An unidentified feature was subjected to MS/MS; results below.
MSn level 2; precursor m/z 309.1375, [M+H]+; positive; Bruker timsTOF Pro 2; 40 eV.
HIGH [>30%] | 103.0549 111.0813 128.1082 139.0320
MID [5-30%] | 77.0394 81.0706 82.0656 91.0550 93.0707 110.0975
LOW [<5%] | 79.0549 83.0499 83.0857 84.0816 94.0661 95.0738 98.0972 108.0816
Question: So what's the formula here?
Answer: C16H21ClN2O2
Question: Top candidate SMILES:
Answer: CC(NC(=O)NC1CC12CCOCC2)c1ccc(Cl)cc1
